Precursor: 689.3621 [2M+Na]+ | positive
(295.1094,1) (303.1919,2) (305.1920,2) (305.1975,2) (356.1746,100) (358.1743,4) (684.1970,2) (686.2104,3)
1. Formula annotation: C18H24FN3O2
2. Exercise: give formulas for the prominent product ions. 356.1746 C18H24FN3NaO2+
3. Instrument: Bruker timsTOF Pro 2
4. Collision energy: 20 eV
5. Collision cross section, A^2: 239.9
